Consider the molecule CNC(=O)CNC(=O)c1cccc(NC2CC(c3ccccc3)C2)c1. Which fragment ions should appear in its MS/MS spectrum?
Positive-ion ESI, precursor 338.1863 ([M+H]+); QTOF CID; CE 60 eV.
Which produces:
91.0549(100) = C7H7+; 115.0533(6) = C9H7+; 117.0569(95) = C8H7N+; 118.0654(40) = C8H8N+; 146.0624(5); 167.0700(5); 192.0834(5); 207.1009(5) = C10H13N3O2+
Collision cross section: 195.2
